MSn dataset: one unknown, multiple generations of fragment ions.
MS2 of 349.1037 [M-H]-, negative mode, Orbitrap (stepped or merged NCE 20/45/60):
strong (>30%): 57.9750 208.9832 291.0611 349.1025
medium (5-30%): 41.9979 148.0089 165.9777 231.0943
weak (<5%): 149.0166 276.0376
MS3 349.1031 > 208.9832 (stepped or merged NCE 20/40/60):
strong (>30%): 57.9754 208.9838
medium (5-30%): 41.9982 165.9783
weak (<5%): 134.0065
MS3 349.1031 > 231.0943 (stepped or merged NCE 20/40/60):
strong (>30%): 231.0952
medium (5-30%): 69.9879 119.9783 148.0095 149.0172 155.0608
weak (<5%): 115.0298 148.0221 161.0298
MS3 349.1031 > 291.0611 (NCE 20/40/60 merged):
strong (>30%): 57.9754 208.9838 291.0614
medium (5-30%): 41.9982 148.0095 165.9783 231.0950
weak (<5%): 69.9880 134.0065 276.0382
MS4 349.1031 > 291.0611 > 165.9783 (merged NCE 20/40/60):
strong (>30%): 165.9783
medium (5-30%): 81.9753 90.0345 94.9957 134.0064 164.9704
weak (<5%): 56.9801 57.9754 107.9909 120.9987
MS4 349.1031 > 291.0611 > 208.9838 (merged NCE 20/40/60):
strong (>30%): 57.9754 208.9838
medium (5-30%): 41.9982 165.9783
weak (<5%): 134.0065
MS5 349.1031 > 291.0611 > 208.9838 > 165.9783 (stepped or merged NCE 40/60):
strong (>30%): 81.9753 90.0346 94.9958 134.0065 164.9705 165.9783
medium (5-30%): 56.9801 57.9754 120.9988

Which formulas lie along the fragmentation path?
C17H21N2O2S2- -(C9H16O)-> C8H5N2OS2-
Formula	C17H22N2O2S2
Smiles	CC1(C)Cc2c(sc3[nH]c(=S)n(C4CCCCC4)c(=O)c23)CO1
